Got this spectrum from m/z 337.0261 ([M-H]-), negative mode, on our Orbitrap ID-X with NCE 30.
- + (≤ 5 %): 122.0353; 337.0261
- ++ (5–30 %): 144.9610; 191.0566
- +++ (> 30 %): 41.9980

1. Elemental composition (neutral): C14H12Cl2N4O2
2. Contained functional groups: amide, benzene ring, aryl chloride
3. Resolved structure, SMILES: O=C(NCCNC(=O)c1ccc(Cl)cc1Cl)c1cnccn1
